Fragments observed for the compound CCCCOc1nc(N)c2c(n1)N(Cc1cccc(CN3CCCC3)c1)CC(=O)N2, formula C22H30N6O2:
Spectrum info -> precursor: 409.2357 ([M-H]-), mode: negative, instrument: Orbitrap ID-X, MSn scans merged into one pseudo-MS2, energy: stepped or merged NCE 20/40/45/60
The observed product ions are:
+++ (>30%) | 234.099 409.234
++ (5-30%) | 134.023 135.031 177.029 178.037 235.107 352.164
